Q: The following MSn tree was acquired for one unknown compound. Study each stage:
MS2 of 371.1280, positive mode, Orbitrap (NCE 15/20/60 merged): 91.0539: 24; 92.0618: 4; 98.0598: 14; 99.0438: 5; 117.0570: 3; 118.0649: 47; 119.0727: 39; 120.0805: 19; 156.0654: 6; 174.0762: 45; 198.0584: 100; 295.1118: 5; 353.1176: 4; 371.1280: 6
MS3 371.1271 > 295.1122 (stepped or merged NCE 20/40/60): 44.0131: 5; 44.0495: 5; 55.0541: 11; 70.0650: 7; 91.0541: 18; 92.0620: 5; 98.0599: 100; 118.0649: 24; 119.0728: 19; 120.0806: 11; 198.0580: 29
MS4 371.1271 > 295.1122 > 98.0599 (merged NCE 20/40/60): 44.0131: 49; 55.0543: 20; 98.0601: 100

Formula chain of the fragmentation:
C16H23N2O6S+ -(C2H4O3)-> C14H19N2O3S+ -(C9H11NO2S)-> C5H8NO+
{"adduct": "[M+H]+", "formula": "C16H22N2O6S", "smiles": "CC(NC(=O)C1(C(=O)O)CCOCC1)c1cccc(NS(C)(=O)=O)c1"}
